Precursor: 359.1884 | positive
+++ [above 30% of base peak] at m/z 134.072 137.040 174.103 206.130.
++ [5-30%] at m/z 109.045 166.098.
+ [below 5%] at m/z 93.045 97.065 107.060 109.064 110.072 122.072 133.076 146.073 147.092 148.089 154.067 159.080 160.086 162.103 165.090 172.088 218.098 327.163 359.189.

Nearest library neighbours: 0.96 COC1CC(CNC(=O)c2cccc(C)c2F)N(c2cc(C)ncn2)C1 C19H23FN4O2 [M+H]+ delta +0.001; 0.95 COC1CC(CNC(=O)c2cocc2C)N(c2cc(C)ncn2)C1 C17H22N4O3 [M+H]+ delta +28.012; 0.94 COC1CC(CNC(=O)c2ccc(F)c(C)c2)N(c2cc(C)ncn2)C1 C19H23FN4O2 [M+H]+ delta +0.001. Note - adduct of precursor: [M+H]+. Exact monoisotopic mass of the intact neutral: 358.1805. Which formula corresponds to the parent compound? C19H23FN4O2. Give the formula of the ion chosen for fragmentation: C19H24FN4O2+. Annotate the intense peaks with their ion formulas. 174.103 C10H12N3+, 147.092 C9H11N2+, 137.040 C8H6FO+, 109.045 C7H6F+, 93.045 C5H5N2+. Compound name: 2-fluoro-N-{[(2S,4S)-4-methoxy-1-(6-methylpyrimidin-4-yl)pyrrolidin-2-yl]methyl}-5-methylbenzamide. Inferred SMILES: COC1CC(CNC(=O)c2cc(C)ccc2F)N(c2cc(C)ncn2)C1. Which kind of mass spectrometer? Bruker timsTOF Pro 2. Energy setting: 40 eV. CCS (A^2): 186.0.
